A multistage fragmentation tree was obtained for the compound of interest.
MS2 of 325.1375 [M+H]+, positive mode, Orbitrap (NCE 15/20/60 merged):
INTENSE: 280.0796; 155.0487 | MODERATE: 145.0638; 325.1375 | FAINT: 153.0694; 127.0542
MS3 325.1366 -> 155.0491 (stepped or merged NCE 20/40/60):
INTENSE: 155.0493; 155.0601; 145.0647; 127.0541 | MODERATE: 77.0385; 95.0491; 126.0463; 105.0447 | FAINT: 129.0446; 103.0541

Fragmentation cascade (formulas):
C19H21N2OS+ -(C8H14N2S)-> C11H7O+
1. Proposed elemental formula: C19H20N2OS
2. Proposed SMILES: CN(C)C(CNC(=O)c1cccc2ccccc12)c1cccs1
